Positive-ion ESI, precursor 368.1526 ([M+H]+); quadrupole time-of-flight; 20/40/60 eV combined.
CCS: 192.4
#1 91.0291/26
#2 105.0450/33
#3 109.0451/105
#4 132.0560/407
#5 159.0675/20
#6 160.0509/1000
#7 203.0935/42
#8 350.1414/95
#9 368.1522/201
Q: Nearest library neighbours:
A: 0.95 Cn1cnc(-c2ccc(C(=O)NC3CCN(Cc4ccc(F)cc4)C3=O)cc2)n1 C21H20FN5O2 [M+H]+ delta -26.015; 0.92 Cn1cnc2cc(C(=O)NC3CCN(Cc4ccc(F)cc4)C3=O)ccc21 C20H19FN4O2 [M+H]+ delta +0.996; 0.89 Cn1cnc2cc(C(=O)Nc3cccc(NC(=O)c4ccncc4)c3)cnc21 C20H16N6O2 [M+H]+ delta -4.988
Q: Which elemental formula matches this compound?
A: C19H18FN5O2
Q: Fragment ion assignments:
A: 350.1414 C19H17FN5O+; 160.0509 C8H6N3O+; 132.0560 C7H6N3+; 109.0451 C7H6F+
Q: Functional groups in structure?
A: amide; lactam; benzene ring; pyridine; imidazole; aryl fluoride
Q: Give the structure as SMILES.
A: Cn1cnc2cc(C(=O)NC3CCN(Cc4ccc(F)cc4)C3=O)cnc21
